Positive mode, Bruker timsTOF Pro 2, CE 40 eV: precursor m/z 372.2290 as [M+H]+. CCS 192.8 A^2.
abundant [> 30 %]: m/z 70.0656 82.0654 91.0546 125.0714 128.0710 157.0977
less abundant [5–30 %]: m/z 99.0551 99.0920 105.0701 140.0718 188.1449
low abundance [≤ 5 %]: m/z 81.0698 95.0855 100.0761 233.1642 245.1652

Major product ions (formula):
128.0710 C6H10NO2+; 125.0714 C6H9N2O+; 91.0546 C7H7+; 82.0654 C5H8N+; 70.0656 C4H8N+
Determine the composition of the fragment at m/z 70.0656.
C4H8N+
Informative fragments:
91.0546 = benzyl/tropylium
Give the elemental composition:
C21H29N3O3
Write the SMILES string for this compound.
O=C1COC2(CCN(C(=O)NCC3(Cc4ccccc4)CCCC3)CC2)N1
Structure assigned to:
N-[(1-benzylcyclopentyl)methyl]-3-oxo-1-oxa-4,8-diazaspiro[4.5]decane-8-carboxamide
